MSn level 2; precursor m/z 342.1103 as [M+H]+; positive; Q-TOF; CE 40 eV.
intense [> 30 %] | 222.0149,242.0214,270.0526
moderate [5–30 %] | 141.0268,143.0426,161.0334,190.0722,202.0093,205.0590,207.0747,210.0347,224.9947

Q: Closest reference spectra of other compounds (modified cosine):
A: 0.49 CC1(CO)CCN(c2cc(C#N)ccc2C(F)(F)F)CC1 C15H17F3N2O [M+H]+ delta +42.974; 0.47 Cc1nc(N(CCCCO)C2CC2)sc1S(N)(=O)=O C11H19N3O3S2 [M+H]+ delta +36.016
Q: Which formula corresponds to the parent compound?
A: C12H18F3N3O3S
Q: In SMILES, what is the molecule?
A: c1nc(NCC)c(C(F)(F)F)cc1S(=O)(=O)NC(CC)CO
